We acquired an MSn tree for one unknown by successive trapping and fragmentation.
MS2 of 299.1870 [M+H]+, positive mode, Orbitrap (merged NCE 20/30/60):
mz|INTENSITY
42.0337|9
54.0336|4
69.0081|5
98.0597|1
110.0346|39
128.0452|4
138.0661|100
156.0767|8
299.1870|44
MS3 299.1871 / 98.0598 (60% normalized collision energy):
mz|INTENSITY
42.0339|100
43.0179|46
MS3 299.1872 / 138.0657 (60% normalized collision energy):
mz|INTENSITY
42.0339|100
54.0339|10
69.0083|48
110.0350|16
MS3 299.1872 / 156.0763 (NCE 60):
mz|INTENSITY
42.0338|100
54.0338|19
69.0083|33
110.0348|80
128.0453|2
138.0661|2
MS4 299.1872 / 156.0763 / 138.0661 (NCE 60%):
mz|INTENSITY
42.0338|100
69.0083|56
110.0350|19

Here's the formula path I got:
C17H23N4O+, minus C12H15N3 gives C5H8NO+
C17H23N4O+, minus C11H15N gives C6H8N3O+
Formula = C17H22N4O
Smiles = CCn1nc(C)c(C(=O)N2CCCCCc3ccccc32)n1
Name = 1-(2-ethyl-5-methyl-2H-1,2,3-triazole-4-carbonyl)-1,2,3,4,5,6-hexahydro-1-benzazocine
